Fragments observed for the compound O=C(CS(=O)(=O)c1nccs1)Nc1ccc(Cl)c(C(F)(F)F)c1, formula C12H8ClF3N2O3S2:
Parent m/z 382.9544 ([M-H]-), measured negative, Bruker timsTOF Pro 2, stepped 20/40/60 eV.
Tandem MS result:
strong (>30%): 187.948 382.955
medium (5-30%): 83.991 98.007 161.969 193.999 276.983
weak (<5%): 65.998 123.986 218.995
CCS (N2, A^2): 175.3
